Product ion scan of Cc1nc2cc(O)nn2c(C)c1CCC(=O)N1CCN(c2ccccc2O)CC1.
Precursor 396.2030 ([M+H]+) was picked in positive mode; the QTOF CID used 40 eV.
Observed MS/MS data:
136.077[20.9]
148.088[4.6]
176.083[100.0]
177.101[8.9]
178.099[4.8]
179.119[49.4]
192.113[3.4]
218.093[25.2]
220.109[15.0]
297.160[2.0]
378.192[9.4]
396.206[2.7]
